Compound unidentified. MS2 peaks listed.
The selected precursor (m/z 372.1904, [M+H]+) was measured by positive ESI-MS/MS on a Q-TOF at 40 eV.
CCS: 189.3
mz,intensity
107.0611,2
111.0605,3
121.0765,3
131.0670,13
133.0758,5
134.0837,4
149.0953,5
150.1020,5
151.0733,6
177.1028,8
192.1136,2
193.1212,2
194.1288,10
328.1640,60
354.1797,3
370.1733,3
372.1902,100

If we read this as [M+H]+, the neutral should be 372.1904 - 1.0073 = 371.1831 Da.
Candidate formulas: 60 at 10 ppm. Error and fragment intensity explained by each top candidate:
C13H22FN9O3 +0.4 ppm, 100%
C18H24F3N3O2 +2.9 ppm, 100%
C13H25N9O2S -5.6 ppm, 100%
C21H23F2N3O +5.9 ppm, 100%
Tie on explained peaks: C18H24F3N3O2 vs C13H22FN9O3. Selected C18H24F3N3O2 at +2.9 ppm, RDBE 7.
Consistent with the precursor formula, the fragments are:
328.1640 C16H21F3N3O+, loss of C2H4O
194.1288 C10H16N3O+, loss of C8H9F3O
177.1028 C10H13N2O+, loss of C8H12F3NO
151.0733 C7H10F3+, loss of C11H15N3O2
150.1020 C8H12N3+, loss of C10H13F3O2
134.0837 C8H10N2+, loss of C10H15F3NO2
133.0758 C8H9N2+, loss of C10H16F3NO2
131.0670 C7H9F2+, loss of C11H16FN3O2
Conclusion: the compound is O=C(NCc1ccnc(N2CCOCC2)c1)C1CCCC(C(F)(F)F)C1, formula C18H24F3N3O2.
